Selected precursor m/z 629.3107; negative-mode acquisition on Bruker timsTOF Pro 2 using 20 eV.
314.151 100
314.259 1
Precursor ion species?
[2M-H]-
Anyone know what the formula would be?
C17H21N3O3
